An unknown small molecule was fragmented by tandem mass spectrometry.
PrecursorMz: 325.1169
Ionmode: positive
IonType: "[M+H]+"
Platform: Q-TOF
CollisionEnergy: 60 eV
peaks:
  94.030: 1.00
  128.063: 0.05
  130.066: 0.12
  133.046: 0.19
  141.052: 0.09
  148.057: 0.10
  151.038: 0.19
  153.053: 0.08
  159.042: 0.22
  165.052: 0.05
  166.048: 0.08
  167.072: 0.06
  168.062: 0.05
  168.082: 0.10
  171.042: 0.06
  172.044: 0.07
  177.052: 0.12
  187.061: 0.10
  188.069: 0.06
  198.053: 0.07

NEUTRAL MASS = 324.1086
PRECURSOR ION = C16H16F3N2O2+
FORMULA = C16H15F3N2O2
GROUPS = amide; benzene ring; morpholine; trifluoromethyl
SMILES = O=C(c1ccc[nH]1)N1CCOC(c2ccc(C(F)(F)F)cc2)C1
